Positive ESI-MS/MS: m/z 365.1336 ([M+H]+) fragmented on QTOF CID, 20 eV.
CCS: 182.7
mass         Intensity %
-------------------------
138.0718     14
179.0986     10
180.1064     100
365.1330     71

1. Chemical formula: C18H21FN2O3S
2. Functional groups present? methoxy; aniline nitrogen; sulfonamide; benzene ring; piperazine; aryl fluoride
3. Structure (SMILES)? COc1ccc(C)cc1S(=O)(=O)N1CCN(c2ccc(F)cc2)CC1
